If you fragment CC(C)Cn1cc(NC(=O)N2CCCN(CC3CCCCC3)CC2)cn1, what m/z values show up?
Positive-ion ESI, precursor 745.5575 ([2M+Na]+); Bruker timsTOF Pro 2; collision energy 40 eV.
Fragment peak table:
- >30%: 384.273
- 5-30%: 219.183
- <5%: 219.186
Ion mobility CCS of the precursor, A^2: 286.8
